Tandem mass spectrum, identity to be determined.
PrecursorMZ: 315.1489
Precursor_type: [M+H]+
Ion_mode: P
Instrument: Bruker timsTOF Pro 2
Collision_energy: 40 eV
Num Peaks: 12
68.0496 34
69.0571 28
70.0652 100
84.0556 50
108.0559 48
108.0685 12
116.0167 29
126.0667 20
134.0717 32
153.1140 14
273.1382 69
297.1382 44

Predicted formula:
C13H22N4O3S
Candidate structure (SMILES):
CCCCS(=O)(=O)N1CCC(n2ccc(NC(C)=O)n2)C1
